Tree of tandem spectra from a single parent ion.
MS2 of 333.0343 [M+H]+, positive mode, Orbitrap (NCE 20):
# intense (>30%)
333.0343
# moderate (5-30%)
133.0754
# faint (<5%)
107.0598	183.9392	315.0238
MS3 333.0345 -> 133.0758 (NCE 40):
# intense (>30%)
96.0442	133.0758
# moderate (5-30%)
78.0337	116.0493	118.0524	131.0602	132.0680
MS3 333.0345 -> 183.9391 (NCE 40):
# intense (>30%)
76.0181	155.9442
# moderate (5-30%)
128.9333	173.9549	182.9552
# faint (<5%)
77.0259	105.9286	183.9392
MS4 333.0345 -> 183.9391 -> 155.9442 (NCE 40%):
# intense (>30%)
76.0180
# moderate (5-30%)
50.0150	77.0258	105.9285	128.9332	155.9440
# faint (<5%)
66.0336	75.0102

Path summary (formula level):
C14H14BrN4O+ -(C6H5BrN2O)-> C8H9N2+
C14H14BrN4O+ -(C8H11N3)-> C6H3BrNO+ -(CO)-> C5H3BrN+
{"formula": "C14H13BrN4O", "smiles": "O=C(NC1CN(c2ccccn2)C1)c1cncc(Br)c1"}
